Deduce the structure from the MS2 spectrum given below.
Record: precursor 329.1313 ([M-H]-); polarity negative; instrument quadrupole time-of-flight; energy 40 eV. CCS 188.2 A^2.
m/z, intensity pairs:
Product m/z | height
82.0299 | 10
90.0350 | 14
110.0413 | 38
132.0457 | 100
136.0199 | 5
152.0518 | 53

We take [M-H]-, so the intact neutral weighs 329.1313 + 1.0073 = 330.1386 Da.
Elemental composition C18H19FN2O3 (+1.8 ppm, RDBE 10), picked from 60 formulas within 10 ppm.
Here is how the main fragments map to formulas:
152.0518 C8H7FNO-, loss of C10H11NO2
136.0199 C7H3FNO-, loss of C11H15NO2
132.0457 C8H6NO-, loss of C10H12FNO2
110.0413 C6H5FN-, loss of C12H13NO3
90.0350 C6H4N-, loss of C12H14FNO3
Portions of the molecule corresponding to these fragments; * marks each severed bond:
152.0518 *c1cc(NC(C)=O)ccc1F
132.0457 *c1ccc(NC(C)=O)cc1*
110.0413 *Nc1ccc(F)c(*)c1
90.0350 *Nc1cccc(*)c1
The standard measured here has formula C18H19FN2O3 and structure COC(C)c1cccc(NC(=O)c2cc(NC(C)=O)ccc2F)c1.
